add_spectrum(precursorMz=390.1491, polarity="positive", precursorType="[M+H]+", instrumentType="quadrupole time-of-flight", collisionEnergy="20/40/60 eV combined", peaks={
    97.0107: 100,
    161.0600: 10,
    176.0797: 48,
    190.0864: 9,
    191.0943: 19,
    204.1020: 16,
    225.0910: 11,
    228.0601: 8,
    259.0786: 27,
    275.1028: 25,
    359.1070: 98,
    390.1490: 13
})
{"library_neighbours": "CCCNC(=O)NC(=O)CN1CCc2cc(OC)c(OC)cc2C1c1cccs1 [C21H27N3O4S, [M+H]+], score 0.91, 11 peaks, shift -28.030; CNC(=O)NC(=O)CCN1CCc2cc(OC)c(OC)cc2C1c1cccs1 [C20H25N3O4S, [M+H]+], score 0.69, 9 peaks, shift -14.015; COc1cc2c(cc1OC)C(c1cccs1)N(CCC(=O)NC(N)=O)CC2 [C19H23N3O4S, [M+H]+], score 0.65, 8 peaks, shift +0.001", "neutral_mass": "389.1409", "candidate_formulas": "C11H25ClFN7O3S (+1.6 ppm), C19H23N3O4S (+2.3 ppm), C16H19N7O5 (-7.6 ppm), C18H22F3NO5 (-8.2 ppm), C16H25Cl2N5O2 (+8.5 ppm); 110 CHNOPSFCl formulas within 10 ppm", "formula": "C19H23N3O4S", "fragments": "359.1070 C18H19N2O4S+; 259.0786 C15H15O2S+; 97.0107 C5H5S+", "smiles": "CNC(=O)NC(=O)CN1CCc2cc(OC)c(OC)cc2C1c1cccs1"}
